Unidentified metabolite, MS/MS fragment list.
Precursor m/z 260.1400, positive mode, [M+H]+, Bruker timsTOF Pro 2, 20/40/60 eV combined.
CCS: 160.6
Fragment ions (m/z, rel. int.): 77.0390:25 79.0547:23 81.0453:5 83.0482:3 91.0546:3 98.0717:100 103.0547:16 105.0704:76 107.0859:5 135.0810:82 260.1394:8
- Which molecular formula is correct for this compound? C14H17N3O2
- Structure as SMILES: COc1ccc(C)cc1CC(=O)Nc1ccn(C)n1
